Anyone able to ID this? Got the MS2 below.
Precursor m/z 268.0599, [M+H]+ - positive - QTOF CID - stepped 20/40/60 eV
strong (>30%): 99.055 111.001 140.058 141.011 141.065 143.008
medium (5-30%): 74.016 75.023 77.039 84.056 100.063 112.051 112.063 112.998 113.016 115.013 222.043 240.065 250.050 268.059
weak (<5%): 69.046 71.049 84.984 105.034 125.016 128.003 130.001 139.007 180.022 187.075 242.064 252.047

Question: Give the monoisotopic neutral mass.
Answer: 267.0523
Question: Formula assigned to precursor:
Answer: C10H11ClN5O2+
Question: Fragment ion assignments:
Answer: 141.011 C7H6ClO+; 140.058 C4H6N5O+; 113.016 C6H6Cl+; 112.063 C3H6N5+; 111.001 C6H4Cl+; 100.063 C2H6N5+; 77.039 C6H5+; 75.023 C6H3+
Question: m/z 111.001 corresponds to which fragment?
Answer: C6H4Cl+
Question: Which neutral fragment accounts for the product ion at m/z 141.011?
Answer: C3H5N5O
Question: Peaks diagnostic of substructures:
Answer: 77.039 = phenyl
Question: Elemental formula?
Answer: C10H10ClN5O2
Question: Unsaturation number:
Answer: 8
Question: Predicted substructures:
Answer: amide; benzene ring; aryl chloride
Question: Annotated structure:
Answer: Cn1nnc(NC(=O)COc2ccc(Cl)cc2)n1
